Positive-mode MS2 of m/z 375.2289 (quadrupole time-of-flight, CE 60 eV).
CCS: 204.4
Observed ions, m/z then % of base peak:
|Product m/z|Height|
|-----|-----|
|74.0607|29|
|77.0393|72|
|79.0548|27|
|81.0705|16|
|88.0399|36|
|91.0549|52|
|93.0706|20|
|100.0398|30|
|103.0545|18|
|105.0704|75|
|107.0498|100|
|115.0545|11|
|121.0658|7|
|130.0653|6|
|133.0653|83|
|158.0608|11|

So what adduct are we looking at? [M+H]+. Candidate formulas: C21H36ClFS (+1.6 ppm), C19H35FN2S2 (-2.5 ppm), C12H32FN6O4P (+2.6 ppm), C21H30N2O4 (+2.8 ppm), C20H33F2O2P (+8.0 ppm); 41 CHNOPSFCl formulas within 10 ppm. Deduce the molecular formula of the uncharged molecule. C21H30N2O4. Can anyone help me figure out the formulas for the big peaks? 133.0653 C9H9O+, 107.0498 C7H7O+, 105.0704 C8H9+. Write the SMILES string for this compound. CCOc1ccc(C2CC2NC(=O)N2CCOC3(CCOCC3)CC2)cc1.
